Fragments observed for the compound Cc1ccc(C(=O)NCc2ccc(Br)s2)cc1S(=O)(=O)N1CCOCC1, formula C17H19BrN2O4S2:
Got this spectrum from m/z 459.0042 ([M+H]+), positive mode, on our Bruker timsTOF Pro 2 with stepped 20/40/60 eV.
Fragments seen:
91.054:3,
96.003:19,
119.049:8,
135.045:5,
151.994:3,
174.922:97,
180.998:2,
183.012:11,
268.064:100,
269.058:4,
297.081:2,
297.090:8
CCS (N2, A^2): 202.1
